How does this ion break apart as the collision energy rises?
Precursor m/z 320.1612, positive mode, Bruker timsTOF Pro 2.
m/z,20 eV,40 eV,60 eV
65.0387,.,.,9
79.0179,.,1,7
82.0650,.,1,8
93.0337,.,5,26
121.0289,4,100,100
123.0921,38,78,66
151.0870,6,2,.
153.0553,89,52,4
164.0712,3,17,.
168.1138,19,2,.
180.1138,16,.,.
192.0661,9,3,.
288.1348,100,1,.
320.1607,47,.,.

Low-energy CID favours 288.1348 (C15H18N3O3+), whereas high-energy CID favours 121.0289 (C7H5O2+).
adduct: [M+H]+
formula: C16H21N3O4
smiles: COC(=O)c1cc(CNC(=O)C(C)c2c(C)n[nH]c2C)oc1C
name: methyl 5-{[2-(3,5-dimethyl-1H-pyrazol-4-yl)propanamido]methyl}-2-methylfuran-3-carboxylate
